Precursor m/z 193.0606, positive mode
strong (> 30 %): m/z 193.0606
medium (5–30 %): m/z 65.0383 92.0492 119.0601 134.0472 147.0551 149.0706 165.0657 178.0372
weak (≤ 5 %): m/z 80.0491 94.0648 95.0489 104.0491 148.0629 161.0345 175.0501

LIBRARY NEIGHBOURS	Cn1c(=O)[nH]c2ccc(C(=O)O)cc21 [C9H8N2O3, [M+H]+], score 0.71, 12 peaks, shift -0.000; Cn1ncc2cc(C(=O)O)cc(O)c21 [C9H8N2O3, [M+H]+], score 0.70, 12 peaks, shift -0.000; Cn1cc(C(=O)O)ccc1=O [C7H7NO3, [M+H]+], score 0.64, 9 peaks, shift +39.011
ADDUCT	[M+H]+
NEUTRAL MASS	192.0535
CANDIDATE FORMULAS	C7H10F2N2S (+0.2 ppm), C9H8N2O3 (-0.9 ppm)
FORMULA	C9H8N2O3
PRECURSOR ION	C9H9N2O3+
SMILES	Cn1ncc2c(O)cc(C(=O)O)cc21
INSTRUMENT	Orbitrap ID-X
COLLISION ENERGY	NCE 20/45/60 merged
